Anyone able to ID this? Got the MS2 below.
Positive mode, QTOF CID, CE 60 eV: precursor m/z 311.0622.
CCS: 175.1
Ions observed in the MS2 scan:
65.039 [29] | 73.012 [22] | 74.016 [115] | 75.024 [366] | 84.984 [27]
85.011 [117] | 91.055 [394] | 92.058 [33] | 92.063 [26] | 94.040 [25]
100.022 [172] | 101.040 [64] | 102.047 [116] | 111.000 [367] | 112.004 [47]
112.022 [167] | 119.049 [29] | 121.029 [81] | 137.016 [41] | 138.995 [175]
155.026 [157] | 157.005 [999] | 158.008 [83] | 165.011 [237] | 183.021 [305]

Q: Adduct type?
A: [M+H]+
Q: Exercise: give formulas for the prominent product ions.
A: 183.021 C9H8ClO2+, 165.011 C9H6ClO+, 157.005 C7H6ClO2+, 138.995 C7H4ClO+, 111.000 C6H4Cl+, 100.022 C4H6NS+, 91.055 C7H7+, 75.024 C6H3+
Q: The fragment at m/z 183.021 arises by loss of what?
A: C5H8N2S
Q: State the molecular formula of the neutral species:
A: C14H15ClN2O2S
Q: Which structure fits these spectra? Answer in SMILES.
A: Cc1ncsc1CNCc1cc(Cl)c2c(c1)OCCO2
